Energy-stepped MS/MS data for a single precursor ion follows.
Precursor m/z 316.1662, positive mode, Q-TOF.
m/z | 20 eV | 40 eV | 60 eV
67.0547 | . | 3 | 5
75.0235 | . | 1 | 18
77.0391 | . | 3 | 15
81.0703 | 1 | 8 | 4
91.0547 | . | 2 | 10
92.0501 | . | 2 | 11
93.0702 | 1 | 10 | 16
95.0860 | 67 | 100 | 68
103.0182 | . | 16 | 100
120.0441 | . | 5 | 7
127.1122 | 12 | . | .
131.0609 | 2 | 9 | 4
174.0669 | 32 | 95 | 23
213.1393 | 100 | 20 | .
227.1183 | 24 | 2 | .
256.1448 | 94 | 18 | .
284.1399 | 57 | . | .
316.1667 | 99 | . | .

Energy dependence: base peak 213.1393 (C14H17N2+) at low CE -> 103.0182 (C7H3O+) at high CE.
Adduct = [M+H]+
Fragments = 284.1399 C16H18N3O2+, 256.1448 C15H18N3O+, 227.1183 C14H15N2O+, 213.1393 C14H17N2+, 174.0669 C9H8N3O+, 127.1122 C8H15O+, 103.0182 C7H3O+, 95.0860 C7H11+
Formula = C17H21N3O3
Smiles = COCCC1(c2nc(-c3ccc(C(N)=O)cc3)no2)CCCC1
